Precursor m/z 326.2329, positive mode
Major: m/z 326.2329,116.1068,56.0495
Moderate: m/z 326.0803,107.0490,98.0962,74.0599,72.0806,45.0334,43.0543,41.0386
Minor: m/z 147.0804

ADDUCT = [M+H]+
NEUTRAL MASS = 325.2253
CANDIDATE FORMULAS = C18H31NO4 (+1.0 ppm), C11H31N7O2S (-1.1 ppm), C19H27N5 (-3.1 ppm), C13H32ClN5O2 (+3.6 ppm), C12H32N5O3P (+4.1 ppm); 7 CHNOPSFCl formulas within 5 ppm
FORMULA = C18H31NO4
CLASS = Benzylethers
SMILES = CC(C)NCC(O)COc1ccc(COCCOC(C)C)cc1
NAME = Bisoprolol
INSTRUMENT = Orbitrap ID-X, MSn scans merged into one pseudo-MS2
COLLISION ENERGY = NCE 20/30/40/60 merged
